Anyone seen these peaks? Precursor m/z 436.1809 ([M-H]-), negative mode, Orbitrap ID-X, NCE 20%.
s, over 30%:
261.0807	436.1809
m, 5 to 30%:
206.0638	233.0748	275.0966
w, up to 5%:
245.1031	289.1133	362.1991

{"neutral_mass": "437.1885", "formula": "C23H27N5O2S", "fragments": "275.0966 C13H15N4OS-, 261.0807 C12H13N4OS-, 206.0638 C11H12NOS-", "smiles": "CCc1cccc(C)c1NC(=O)CSc1nnc(CNC(=O)c2cccc(C)c2)n1C"}
